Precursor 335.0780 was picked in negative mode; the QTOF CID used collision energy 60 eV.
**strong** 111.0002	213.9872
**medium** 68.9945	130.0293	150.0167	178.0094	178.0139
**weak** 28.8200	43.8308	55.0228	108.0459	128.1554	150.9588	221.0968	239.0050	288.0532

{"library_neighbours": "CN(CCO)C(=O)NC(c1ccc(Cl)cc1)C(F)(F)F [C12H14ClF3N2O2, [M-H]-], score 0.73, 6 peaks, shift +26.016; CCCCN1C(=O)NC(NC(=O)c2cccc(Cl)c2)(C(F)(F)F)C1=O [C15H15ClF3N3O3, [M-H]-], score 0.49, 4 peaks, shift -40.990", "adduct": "[M-H]-", "neutral_mass": "336.0852", "candidate_formulas": "C14H16ClF3N2O2 (+0.1 ppm), C8H22FN4O3PS2 (-0.7 ppm), C9H21FN2O6S2 (+8.2 ppm), C18H10F2N4O (+9.0 ppm), C10H20F3N2O3PS (-9.4 ppm); 94 CHNOPSFCl formulas within 10 ppm", "formula": "C14H16ClF3N2O2", "smiles": "O=C(NC(c1ccc(Cl)cc1)C(F)(F)F)N1CCCC1CO"}
